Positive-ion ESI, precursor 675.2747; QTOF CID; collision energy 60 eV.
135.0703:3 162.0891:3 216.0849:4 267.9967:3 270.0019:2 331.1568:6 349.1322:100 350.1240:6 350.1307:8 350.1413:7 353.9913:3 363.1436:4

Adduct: [2M+Na]+
Neutral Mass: 326.1431
Formula: C19H19FN2O2
Fragments: 349.1322 C19H19FN2NaO2+
Smiles: N1(C)CCOc2ccc(C(=O)NC3CCc4cc(F)ccc43)cc21
